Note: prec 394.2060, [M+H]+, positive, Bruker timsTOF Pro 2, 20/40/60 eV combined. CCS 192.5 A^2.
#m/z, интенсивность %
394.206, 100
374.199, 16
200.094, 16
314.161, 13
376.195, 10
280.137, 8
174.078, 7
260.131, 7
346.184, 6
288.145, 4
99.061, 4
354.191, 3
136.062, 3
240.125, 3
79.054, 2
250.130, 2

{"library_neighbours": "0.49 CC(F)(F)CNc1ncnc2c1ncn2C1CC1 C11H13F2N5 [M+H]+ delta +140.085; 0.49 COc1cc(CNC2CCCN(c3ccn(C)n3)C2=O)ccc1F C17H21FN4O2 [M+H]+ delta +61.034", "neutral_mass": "393.1976", "formula": "C19H25F2N5O2", "fragments": "376.195 C19H24F2N5O+, 374.199 C19H25FN5O2+, 314.161 C16H20N5O2+, 280.137 C13H16F2N5+, 260.131 C13H15FN5+", "neutral_losses": "H2O (water) to 376.195; FH (hydrogen fluoride) to 374.199", "smiles": "C1(F)(F)CC2CCCC(C1)N2c1ncnc2c1ncn2CC1(O)CCOCC1"}
